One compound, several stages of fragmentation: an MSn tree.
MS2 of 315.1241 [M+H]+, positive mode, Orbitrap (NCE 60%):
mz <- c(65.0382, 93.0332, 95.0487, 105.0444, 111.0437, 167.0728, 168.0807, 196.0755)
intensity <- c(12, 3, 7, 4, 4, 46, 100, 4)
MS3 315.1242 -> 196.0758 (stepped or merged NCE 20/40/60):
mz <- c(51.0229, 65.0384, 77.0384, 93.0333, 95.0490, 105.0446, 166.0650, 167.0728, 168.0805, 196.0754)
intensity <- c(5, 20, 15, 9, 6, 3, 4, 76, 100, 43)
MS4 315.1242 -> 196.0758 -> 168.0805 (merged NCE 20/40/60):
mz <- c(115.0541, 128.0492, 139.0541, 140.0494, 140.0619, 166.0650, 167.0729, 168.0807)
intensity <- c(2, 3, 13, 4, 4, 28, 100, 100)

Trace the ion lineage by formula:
C19H15N4O+ -(C6H5N3)-> C13H10NO+ -(CO)-> C12H10N+
1. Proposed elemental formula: C19H14N4O
2. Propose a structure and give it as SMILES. O=C(N(c1ccccc1)c1ccccc1)n1nnc2ccccc21
